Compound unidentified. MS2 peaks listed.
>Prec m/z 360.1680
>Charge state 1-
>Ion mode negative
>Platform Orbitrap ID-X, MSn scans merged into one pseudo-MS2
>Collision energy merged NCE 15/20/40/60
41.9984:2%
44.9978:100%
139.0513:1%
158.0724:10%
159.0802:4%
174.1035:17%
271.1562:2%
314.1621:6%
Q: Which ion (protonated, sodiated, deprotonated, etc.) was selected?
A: [M+HCOO]-
Q: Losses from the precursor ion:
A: CH2O2 (formic acid from the adduct) to 314.1621
Q: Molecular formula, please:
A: C16H21N5O2
Q: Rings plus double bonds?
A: 9
Q: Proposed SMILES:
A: CC(C)(C)c1cn2nc(C(=O)N3CCCC3C(N)=O)ccc2n1
